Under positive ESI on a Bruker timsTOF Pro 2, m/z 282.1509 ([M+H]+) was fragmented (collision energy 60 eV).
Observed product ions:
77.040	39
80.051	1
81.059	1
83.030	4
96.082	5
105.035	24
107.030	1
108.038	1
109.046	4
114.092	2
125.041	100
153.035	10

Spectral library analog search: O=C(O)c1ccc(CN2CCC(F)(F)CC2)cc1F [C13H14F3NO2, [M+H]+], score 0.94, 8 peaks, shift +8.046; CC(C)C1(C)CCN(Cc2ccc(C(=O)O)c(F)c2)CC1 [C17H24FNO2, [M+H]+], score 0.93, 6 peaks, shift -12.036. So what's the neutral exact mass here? 281.1427. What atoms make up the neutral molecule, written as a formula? C15H20FNO3. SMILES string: COCC1CCCN(Cc2ccc(C(=O)O)c(F)c2)C1. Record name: 2-fluoro-4-{[3-(methoxymethyl)piperidin-1-yl]methyl}benzoic acid.
